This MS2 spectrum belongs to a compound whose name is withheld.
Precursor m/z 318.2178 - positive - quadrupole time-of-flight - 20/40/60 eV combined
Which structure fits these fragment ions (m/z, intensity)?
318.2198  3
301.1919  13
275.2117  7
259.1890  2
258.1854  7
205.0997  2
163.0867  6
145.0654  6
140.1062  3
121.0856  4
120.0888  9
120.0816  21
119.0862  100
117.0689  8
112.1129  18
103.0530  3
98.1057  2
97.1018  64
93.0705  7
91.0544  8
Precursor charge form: [M+H]+. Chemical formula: C18H27N3O2. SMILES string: Cc1cccc(C(CC(=O)NC2CCCCCC2)NC(N)=O)c1.
